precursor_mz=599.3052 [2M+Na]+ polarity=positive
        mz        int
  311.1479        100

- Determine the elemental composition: C15H20N4O2
- Peak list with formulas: 311.1479 C15H20N4NaO2+
- Instrument: Bruker timsTOF Pro 2
- Collision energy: 20 eV
- Collision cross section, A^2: 241.3
